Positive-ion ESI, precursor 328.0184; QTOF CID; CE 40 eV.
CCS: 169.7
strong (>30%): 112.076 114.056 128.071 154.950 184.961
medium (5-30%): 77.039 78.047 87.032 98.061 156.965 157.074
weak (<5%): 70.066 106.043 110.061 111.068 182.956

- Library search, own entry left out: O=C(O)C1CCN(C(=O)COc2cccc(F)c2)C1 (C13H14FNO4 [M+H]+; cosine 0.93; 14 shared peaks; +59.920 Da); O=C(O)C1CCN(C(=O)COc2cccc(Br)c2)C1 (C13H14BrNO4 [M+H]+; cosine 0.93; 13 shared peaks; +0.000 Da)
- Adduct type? [M+H]+
- So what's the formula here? C13H14BrNO4
- Does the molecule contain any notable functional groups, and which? carboxylic acid, amide, benzene ring, pyrrolidine, aryl bromide
- SMILES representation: O=C(O)C1CCN(C(=O)COc2ccc(Br)cc2)C1
